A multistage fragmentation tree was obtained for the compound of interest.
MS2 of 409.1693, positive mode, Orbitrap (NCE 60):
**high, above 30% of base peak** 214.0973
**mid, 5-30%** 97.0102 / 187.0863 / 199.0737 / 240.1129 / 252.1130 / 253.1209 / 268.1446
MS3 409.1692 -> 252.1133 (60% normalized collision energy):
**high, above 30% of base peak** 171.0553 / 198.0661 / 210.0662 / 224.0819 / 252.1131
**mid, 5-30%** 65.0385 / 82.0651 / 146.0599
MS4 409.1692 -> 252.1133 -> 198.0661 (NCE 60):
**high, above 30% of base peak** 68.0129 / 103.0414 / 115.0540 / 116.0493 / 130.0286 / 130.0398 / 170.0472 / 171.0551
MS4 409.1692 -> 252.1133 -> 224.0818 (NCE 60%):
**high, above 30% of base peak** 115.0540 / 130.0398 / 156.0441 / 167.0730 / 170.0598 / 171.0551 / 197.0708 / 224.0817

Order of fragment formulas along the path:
C22H25N4O2S+ -(C7H11NOS)-> C15H14N3O+ -(C4H6)-> C11H8N3O+
C22H25N4O2S+ -(C7H11NOS)-> C15H14N3O+ -(C2H4)-> C13H10N3O+
Ionized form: [M+H]+
MolecularFormula: C22H24N4O2S
2D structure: c1cccc(OC)c1-c1ccc(N2CCC(NC(=O)Cc3ccsc3)CC2)nn1
